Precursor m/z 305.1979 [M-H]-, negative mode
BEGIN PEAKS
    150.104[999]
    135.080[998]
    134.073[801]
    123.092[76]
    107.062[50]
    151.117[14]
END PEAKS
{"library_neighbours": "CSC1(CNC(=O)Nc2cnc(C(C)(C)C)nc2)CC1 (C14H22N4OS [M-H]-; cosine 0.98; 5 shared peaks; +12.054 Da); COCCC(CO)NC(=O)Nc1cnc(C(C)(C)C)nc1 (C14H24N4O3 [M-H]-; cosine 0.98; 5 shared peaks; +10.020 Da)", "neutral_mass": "306.2056", "formula": "C16H26N4O2", "precursor_ion": "C16H25N4O2-", "smiles": "CC(NC(=O)Nc1cnc(C(C)(C)C)nc1)C1CCOCC1", "instrument": "Bruker timsTOF Pro 2", "collision_energy": "60 eV", "ccs": "187.9"}
